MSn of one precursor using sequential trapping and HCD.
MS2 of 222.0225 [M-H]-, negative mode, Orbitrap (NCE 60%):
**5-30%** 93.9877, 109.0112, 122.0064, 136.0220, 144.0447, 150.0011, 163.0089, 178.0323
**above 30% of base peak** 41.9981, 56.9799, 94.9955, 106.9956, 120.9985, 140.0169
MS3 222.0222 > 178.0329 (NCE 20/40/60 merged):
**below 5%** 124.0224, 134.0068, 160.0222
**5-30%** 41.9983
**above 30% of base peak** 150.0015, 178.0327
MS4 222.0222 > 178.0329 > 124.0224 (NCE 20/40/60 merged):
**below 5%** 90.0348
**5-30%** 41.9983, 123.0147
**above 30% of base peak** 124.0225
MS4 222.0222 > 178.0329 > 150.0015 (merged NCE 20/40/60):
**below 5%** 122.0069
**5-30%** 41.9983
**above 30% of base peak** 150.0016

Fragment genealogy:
C10H8NO3S- -(CO2)-> C9H8NOS- -(C3H2O)-> C6H6NS-
C10H8NO3S- -(CO2)-> C9H8NOS- -(C2H4)-> C7H4NOS-
1. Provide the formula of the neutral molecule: C10H9NO3S
2. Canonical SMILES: C1(=O)CCSc2ccc(C(=O)O)cc2N1
